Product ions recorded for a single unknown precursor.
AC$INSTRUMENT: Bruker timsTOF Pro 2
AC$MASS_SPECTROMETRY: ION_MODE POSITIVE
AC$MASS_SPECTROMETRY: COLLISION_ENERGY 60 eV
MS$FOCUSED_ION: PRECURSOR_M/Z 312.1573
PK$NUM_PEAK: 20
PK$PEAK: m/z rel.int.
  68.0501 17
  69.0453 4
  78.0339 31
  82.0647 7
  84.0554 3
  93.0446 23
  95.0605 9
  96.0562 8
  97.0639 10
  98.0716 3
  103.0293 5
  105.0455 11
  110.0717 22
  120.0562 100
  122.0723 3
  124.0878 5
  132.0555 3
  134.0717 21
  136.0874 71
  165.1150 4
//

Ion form [M+H]+; neutral M computed as 312.1573 - 1.0073 = 311.1500.
Elemental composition C15H17N7O (+1.8 ppm, RDBE 11), picked from 31 formulas within 10 ppm.
What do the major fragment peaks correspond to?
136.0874 C7H10N3+, loss of C8H8N4O
134.0717 C7H8N3+, loss of C8H10N4O
120.0562 C6H6N3+, loss of C9H12N4O
110.0717 C5H8N3+, loss of C10H10N4O
93.0446 C5H5N2+, loss of C10H13N5O
78.0339 C5H4N+, loss of C10H14N6O
68.0501 C4H6N+, loss of C11H12N6O
Likely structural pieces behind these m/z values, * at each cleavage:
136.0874 *C1CCc2nc(C)nn2C1
134.0717 *C1CCc2nc(C)nn2C1
120.0562 *c1nc2n(n1)CC(*)CC2
78.0339 *c1cccnc1
Identity: 2-methyl-N-{[3-(pyridin-3-yl)-1,2,4-oxadiazol-5-yl]methyl}-5H,6H,7H,8H-[1,2,4]triazolo[1,5-a]pyridin-6-amine, C15H17N7O, structure c1ccncc1-c1noc(CNC2CCc3nc(C)nn3C2)n1.
